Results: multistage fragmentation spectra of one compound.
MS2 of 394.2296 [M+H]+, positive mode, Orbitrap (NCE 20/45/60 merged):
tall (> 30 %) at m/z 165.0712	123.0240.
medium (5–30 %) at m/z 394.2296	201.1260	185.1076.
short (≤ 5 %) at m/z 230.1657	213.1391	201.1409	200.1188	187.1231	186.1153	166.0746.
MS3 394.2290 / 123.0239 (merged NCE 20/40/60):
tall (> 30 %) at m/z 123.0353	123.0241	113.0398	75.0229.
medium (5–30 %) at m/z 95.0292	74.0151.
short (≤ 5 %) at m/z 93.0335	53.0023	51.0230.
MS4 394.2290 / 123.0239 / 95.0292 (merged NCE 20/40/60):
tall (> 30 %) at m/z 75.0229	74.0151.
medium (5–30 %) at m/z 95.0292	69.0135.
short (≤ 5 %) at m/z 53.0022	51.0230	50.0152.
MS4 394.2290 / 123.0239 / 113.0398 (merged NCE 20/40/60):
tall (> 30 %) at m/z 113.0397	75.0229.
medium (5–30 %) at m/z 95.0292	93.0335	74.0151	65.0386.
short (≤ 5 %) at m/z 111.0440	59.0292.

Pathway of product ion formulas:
C24H29FN3O+, minus C17H25N3 gives C7H4FO+, minus CO gives C6H4F+
Neutral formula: C24H28FN3O
Elucidated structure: c1(C(=O)CCCN2CCC3C(C2)c2cccc4c2N3CCN4C)ccc(F)cc1
Common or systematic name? lumateperone
